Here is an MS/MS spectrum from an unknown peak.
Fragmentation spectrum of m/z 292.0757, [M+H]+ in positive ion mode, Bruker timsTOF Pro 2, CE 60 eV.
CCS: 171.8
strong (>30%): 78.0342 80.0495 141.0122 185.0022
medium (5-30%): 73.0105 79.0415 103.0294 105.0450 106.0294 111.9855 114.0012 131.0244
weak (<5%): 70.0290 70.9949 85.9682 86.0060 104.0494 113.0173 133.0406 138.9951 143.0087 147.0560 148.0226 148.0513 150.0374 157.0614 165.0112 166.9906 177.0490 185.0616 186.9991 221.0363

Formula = C13H13N3O3S
Smiles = c1ncccc1C(=O)Nc1nc(C)c(C(=O)OCC)s1
